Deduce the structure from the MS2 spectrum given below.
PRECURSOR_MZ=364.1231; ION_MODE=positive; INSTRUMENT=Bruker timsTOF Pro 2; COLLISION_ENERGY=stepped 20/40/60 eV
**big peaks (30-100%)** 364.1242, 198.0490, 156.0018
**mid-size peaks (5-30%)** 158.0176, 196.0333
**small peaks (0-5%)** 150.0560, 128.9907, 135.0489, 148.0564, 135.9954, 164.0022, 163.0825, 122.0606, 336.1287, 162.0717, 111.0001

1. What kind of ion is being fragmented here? [M+H]+
2. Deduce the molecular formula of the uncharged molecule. C18H19ClFN3O2
3. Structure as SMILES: O=C(NC1CCN(c2ccc(Cl)cc2F)C1)c1onc2c1CCCC2
4. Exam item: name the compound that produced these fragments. N-[1-(4-chloro-2-fluorophenyl)pyrrolidin-3-yl]-4,5,6,7-tetrahydro-2,1-benzoxazole-3-carboxamide
